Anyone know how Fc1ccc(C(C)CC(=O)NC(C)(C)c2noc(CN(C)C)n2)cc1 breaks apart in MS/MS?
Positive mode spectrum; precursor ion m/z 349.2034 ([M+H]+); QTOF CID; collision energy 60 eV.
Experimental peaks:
below 5%: [98.0748, 139.0866 [C7H11N2O+], 125.0351, 83.0311]
5-30%: [98.0706 [C4H8N3+], 109.0451 [C7H6F+], 77.0396, 102.0474]
above 30% of base peak: [123.0611 [C8H8F+], 103.0545 [C8H7+], 85.0765 [C4H9N2+], 84.0807 [C5H10N+]]
